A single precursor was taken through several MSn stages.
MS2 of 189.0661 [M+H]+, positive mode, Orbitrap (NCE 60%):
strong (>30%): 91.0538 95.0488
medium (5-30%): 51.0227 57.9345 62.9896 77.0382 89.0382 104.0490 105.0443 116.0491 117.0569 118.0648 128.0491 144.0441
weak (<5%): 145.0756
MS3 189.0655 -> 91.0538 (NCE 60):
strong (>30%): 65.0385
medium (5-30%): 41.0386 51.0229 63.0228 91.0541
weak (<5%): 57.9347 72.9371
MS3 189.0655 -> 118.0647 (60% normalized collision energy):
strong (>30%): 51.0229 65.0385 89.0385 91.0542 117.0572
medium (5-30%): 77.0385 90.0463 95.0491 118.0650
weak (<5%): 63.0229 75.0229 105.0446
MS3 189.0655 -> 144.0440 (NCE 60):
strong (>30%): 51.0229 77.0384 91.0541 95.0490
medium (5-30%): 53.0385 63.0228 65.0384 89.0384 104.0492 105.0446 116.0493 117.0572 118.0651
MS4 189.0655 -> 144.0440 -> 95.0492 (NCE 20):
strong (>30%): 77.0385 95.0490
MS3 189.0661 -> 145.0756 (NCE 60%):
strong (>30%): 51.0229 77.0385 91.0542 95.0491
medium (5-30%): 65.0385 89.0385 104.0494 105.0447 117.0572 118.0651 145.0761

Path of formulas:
C10H9N2O2+ -(CH3NO)-> C9H6NO+
C10H9N2O2+ -(CO2)-> C9H9N2+
{"formula": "C10H8N2O2", "class": "Organoheterocyclic compounds > Azoles", "smiles": "O=C(O)c1cnn(-c2ccccc2)c1", "name": "1-Phenyl-1H-pyrazole-4-carboxylic acid"}
